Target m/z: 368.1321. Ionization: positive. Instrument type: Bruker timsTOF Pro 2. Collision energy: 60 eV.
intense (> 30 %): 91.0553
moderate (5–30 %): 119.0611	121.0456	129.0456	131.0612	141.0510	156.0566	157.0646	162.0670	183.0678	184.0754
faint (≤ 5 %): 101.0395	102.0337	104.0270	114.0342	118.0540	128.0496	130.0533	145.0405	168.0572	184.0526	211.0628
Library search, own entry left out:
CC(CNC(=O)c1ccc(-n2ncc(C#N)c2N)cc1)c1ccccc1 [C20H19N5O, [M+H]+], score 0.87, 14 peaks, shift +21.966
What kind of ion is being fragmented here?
[M+H]+
What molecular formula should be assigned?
C19H15F2N5O
Annotate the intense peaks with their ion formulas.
141.0510 C8H7F2+
Which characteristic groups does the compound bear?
amide; nitrile; benzene ring; pyrazole
Resolved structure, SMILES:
c1cc(C(=O)NC(c2ccccc2)C(F)F)ccc1-n1ncc(C#N)c1N
Proposed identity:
4-(5-amino-4-cyano-1H-pyrazol-1-yl)-N-(2,2-difluoro-1-phenylethyl)benzamide
